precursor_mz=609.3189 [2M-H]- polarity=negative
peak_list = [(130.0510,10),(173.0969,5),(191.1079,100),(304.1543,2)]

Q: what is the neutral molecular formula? C17H23NO4. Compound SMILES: Cc1ccc(CCCCC(=O)N2CCOCC2C(=O)O)cc1. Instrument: Bruker timsTOF Pro 2. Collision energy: 60 eV. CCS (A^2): 243.9.
